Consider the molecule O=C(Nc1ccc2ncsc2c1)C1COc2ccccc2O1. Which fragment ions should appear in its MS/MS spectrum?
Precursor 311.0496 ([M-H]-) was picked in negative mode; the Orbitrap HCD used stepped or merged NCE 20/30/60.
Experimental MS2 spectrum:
m/z           интенсивность отнесение
93.0339       821           C6H5O-
108.0210      24            C6H4O2-
109.0288      188           C6H5O2-
121.0289      843           C7H5O2-
149.0238      1000          C8H5O3-
311.0497      328
